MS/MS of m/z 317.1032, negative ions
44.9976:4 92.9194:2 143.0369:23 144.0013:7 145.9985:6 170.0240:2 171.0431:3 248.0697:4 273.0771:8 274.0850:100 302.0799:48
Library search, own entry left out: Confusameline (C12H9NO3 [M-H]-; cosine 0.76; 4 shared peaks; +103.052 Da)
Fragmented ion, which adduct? [M-H]-
Give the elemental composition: C18H14N4O2
Major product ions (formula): 302.0799 C17H10N4O2-, 273.0771 C16H9N4O-
Compound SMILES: COc1cccc(-c2cc(=O)n3[nH]c(-c4ccccc4)nc3n2)c1
Which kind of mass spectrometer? Orbitrap ID-X
CE: NCE 60
